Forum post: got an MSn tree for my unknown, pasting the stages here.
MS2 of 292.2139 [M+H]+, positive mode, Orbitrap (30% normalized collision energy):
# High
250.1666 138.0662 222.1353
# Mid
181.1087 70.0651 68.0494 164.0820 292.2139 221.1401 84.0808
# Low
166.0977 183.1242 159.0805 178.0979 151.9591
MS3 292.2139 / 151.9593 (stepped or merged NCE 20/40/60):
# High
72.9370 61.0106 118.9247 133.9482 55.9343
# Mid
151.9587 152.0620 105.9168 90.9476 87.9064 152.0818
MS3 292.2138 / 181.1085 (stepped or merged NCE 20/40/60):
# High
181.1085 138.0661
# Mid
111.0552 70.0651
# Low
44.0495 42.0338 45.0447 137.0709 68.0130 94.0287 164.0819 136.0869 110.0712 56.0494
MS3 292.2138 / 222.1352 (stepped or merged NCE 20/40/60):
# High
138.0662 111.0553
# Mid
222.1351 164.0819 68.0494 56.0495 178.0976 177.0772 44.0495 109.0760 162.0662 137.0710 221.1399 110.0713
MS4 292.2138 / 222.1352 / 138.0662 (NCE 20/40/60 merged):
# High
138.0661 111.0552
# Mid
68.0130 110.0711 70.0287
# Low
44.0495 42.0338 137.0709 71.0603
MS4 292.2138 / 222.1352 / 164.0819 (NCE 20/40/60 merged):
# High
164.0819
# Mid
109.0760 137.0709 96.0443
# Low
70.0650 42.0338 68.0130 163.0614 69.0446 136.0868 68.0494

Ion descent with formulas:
C15H26N5O+, minus C7H13N gives C8H13N4O+
C15H26N5O+, minus C5H10 gives C10H16N5O+, minus C4H8N2 gives C6H8N3O+
C15H26N5O+, minus C5H10 gives C10H16N5O+, minus C2H6N2 gives C8H10N3O+
Formula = C15H25N5O
Smiles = CC(C)Oc1cc(N2CCN(C3CCNC3)CC2)ncn1
